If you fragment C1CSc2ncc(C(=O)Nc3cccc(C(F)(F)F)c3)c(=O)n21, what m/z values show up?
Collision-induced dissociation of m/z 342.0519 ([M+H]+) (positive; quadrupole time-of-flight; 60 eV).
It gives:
Ion m/z | Relative intensity | annotation
86.005 | 69 | 
99.985 | 18 | 
111.983 | 16 | 
113.017 | 55 | C4H5N2S+
128.017 | 29 | 
145.027 | 100 | C7H4F3+
160.035 | 20 | 
181.008 | 16 | 
Ion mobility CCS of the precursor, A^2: 182.2
